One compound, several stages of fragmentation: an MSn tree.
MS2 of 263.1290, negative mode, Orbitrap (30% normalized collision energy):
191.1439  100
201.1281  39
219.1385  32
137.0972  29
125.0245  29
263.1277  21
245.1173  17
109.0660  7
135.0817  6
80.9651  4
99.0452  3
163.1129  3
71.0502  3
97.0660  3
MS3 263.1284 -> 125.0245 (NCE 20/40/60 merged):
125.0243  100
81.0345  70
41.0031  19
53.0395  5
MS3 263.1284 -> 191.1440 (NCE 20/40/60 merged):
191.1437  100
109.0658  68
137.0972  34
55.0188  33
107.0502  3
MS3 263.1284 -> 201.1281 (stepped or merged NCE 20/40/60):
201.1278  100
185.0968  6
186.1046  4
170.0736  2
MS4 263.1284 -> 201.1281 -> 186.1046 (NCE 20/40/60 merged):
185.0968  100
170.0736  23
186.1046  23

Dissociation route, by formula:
C15H19O4- -(C2O3)-> C13H19O-
C15H19O4- -(CH2O3)-> C14H17O- -(CH3)-> C13H14O-
- How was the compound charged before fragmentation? [M-H]-
- What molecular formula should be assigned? C15H20O4
- Biosynthetic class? Terpenoids; Sesquiterpenoids
- Best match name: (9E)-11a-hydroxy-3,6,10-trimethyl-6,7,8,11-tetrahydro-4H-cyclodeca[b]furan-2,5-dione
- Annotation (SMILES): CC1=CCCC(C)C(=O)CC2=C(C)C(=O)OC2(O)C1
- Where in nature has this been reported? Curcuma wenyujin, Curcuma aromatica
